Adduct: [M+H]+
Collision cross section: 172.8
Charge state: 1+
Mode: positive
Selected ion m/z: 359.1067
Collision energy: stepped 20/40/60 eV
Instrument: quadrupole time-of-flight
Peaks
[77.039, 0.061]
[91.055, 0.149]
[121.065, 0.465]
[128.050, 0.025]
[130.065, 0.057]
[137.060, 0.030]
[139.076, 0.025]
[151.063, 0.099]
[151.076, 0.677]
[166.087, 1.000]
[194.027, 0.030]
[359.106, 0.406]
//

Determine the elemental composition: C18H18N2O4S. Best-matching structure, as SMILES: COc1ccc(CNS(=O)(=O)c2cnc3ccccc3c2)c(OC)c1.
